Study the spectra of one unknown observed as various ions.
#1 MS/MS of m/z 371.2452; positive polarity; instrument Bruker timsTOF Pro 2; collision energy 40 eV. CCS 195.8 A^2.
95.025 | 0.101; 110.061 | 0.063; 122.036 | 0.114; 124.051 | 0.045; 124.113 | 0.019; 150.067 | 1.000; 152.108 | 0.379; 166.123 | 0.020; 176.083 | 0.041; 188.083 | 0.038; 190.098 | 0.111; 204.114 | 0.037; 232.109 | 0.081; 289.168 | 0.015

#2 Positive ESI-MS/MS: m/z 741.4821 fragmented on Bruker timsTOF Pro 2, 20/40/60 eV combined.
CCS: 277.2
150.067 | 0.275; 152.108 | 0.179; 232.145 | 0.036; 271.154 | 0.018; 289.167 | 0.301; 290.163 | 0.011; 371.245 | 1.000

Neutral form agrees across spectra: 370.2379 from 371.2452 as [M+H]+, 370.2374 from 741.4821 as [2M+H]+.
1. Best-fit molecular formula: C21H30N4O2
2. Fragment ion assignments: from the [2M+H]+ precursor, 371.245 C21H31N4O2+; 289.167 C15H21N4O2+; 232.145 C13H18N3O+; 152.108 C9H14NO+; 150.067 C7H8N3O+
3. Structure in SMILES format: O=C1CCC2CN(c3cncc(OC4CCCCC4)n3)CCC2N1C1CC1
